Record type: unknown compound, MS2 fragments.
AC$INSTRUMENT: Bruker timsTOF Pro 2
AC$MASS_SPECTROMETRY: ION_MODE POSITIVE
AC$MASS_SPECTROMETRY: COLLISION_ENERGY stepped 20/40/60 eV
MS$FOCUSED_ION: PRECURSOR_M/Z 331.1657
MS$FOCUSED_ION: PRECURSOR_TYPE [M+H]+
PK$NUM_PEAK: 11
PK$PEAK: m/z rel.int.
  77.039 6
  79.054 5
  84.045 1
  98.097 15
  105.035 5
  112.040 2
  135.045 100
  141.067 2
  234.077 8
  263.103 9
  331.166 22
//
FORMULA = C18H22N2O4
SMILES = O=C(NCc1cccc2c1OCO2)C1CC(=O)N(C2CCCC2)C1
